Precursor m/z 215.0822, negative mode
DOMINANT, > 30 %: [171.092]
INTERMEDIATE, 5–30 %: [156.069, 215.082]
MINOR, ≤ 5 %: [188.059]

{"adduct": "[M-H]-", "formula": "C12H12N2O2", "name": "5-ethyl-2-phenyl-1H-imidazole-4-carboxylic acid", "smiles": "CCc1[nH]c(-c2ccccc2)nc1C(=O)O", "instrument": "Orbitrap ID-X", "collision_energy": "stepped or merged NCE 20/30/60"}
